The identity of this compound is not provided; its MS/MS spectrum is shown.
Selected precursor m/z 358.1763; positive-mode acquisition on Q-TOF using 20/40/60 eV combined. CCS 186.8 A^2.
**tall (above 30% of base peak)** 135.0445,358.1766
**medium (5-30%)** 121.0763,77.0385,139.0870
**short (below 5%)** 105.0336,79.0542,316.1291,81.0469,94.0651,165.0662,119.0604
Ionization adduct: [M+H]+
Assigned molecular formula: C19H23N3O4
Groups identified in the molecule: amide; benzene ring; pyrazole
Molecular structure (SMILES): CC(C)n1nccc1C1OCCC1C(=O)NCc1ccc2c(c1)OCO2
